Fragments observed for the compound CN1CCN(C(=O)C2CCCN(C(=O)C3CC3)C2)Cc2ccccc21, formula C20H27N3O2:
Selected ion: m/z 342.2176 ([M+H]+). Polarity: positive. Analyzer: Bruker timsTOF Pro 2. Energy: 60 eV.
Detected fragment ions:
strong (>30%): 84.081 112.076 131.074 146.098
medium (5-30%): 91.055 105.071 118.066 120.081 130.066 132.081 134.097 135.094 138.092 144.082 155.120 162.116
Ion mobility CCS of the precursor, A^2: 175.2
